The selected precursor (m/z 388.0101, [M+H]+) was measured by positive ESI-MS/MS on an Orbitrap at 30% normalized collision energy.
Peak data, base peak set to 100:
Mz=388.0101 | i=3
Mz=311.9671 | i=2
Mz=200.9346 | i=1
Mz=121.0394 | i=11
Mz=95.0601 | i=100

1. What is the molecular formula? C17H11BrFN3O2
2. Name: ERK5-IN-2
3. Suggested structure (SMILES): O=C(Nc1cccnc1)c1cc(C(=O)c2c(F)cccc2Br)c[nH]1
